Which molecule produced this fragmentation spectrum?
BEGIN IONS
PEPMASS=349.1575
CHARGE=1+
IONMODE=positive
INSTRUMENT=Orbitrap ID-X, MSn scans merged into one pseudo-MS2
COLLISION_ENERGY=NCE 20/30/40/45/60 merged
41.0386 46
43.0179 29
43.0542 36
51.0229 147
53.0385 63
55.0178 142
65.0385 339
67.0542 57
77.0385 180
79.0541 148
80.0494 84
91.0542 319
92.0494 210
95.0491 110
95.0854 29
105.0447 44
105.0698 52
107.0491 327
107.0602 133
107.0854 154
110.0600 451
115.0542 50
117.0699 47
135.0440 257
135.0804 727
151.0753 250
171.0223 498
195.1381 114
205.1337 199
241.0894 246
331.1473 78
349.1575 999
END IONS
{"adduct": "[M+H]+", "formula": "C18H24N2O3S", "smiles": "CCCOc1ccc(S(=O)(=O)NCc2ccccn2)cc1C(C)C"}
